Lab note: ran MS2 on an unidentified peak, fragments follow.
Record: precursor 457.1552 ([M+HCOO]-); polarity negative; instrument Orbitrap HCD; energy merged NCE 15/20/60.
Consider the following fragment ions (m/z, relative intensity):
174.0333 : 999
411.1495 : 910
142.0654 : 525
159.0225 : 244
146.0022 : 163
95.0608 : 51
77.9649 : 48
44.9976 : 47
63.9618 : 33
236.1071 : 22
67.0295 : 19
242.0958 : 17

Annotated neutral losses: CH2O2 (formic acid from the adduct) to 411.1495. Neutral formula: C21H24N4O3S. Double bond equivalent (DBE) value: 12. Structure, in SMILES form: CCn1cnc(S(=O)(=O)N2CCC(C(=O)Nc3cccc4ccccc34)CC2)c1. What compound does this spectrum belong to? 1-[(1-ETHYL-1H-IMIDAZOL-4-YL)SULFONYL]-N-(NAPHTHALEN-1-YL)PIPERIDINE-4-CARBOXAMIDE.
